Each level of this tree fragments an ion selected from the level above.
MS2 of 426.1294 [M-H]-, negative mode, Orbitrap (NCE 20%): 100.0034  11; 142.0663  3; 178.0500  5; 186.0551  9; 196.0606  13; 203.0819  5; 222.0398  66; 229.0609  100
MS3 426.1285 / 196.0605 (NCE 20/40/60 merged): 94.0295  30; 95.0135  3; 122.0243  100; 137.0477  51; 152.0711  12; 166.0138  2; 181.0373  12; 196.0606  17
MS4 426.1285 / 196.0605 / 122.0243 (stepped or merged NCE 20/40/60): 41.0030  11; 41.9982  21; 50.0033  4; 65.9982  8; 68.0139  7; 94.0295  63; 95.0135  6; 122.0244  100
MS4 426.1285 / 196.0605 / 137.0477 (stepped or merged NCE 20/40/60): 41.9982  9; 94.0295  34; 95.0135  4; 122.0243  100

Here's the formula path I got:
C21H20N3O7-, minus C12H10N2O3 gives C9H10NO4-, minus C2H3O2 gives C7H7NO2-
{"formula": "C21H21N3O7", "class": "Carboxylic acids and derivatives", "smiles": "c1ccc2c(CC(NC(=O)Nc3cc(OC)c(OC)cc3C(=O)O)C(=O)O)c[nH]c2c1"}
